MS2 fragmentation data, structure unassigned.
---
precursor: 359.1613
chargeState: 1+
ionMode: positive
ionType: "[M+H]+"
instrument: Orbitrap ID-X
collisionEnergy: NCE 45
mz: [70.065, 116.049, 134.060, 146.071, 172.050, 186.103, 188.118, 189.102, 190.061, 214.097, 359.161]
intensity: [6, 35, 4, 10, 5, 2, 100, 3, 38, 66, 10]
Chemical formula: C20H18N6O. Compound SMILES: Cc1ncn(-c2ccc(NC(=O)c3cc(-c4ccccn4)n[nH]3)cc2)c1C.
